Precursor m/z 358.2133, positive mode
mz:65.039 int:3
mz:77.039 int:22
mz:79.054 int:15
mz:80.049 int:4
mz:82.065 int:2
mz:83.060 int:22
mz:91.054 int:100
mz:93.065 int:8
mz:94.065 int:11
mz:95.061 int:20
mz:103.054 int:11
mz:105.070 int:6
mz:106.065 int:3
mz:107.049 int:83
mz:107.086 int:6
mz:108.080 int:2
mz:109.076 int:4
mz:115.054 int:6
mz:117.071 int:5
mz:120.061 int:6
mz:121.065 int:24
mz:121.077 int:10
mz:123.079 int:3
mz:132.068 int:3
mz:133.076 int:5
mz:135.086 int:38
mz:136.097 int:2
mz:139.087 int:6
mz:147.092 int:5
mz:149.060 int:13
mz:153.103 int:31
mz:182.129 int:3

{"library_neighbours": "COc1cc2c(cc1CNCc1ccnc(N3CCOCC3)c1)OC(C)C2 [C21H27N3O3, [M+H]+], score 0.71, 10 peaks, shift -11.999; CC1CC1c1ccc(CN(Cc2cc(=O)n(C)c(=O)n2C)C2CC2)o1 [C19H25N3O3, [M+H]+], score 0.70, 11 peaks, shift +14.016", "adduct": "[M+H]+", "formula": "C20H27N3O3", "fragments": "153.103 C8H13N2O+; 121.065 C8H9O+; 107.049 C7H7O+; 91.054 C7H7+; 77.039 C6H5+", "smiles": "CCOc1ccccc1CCC(=O)N1CC(CO)C(c2cnn(C)c2)C1", "instrument": "Bruker timsTOF Pro 2", "collision_energy": "60 eV", "ccs": "191.9"}
